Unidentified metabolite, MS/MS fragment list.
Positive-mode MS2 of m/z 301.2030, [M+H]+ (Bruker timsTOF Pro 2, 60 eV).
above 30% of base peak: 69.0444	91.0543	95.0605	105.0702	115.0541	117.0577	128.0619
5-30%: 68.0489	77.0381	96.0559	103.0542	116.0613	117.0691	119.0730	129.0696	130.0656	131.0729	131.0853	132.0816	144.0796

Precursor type [M+H]+; M(neutral) = 301.2030 - 1.0073 = 300.1957 Da.
Exam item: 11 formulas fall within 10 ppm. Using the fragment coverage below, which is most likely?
C14H25FN4O2 -1.4 ppm, 76%
C17H24N4O +2.4 ppm, 100%
C15H29N2O2P -3.1 ppm, 73%
C10H21FN10 +7.5 ppm, 86%
Highest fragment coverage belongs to C17H24N4O, which deviates by +2.4 ppm and has RDBE 8.
Peak-by-peak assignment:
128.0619 C10H8+, loss of C7H17N4O
116.0613 C9H8+, loss of C8H17N4O
115.0541 C9H7+, loss of C8H18N4O
105.0702 C8H9+, loss of C9H16N4O
95.0605 C5H7N2+, loss of C12H18N2O
91.0543 C7H7+, loss of C10H18N4O; benzyl/tropylium
69.0444 C3H5N2+, loss of C14H20N2O
Fragment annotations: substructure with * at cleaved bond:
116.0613 *CC(*)c1ccc(C)cc1
115.0541 *CC(*)c1ccc(C)cc1
105.0702 *C(*)c1ccc(C)cc1
95.0605 *C(C)n1ccnc1
Final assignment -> N-[2-(dimethylamino)-2-(4-methylphenyl)ethyl]-2-(1H-imidazol-1-yl)propanamide, C17H24N4O, Cc1ccc(C(CNC(=O)C(C)n2ccnc2)N(C)C)cc1
